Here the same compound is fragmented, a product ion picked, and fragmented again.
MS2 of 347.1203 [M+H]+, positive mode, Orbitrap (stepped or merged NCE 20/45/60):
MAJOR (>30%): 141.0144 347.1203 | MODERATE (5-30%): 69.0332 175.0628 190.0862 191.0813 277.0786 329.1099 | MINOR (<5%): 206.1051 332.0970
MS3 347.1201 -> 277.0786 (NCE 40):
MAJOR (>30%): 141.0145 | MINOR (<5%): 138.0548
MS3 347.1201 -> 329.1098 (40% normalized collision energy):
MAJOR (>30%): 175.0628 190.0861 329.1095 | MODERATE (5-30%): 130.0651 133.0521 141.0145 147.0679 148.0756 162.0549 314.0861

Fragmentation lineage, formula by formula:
C18H17F2N2O3+ -(C4H6O)-> C14H11F2N2O2+
C18H17F2N2O3+ -(H2O)-> C18H15F2N2O2+
Question: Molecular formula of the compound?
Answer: C18H16F2N2O3
Question: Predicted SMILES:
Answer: COc1ccc(NC(=O)c2c(F)cccc2F)cc1N1CCCC1=O
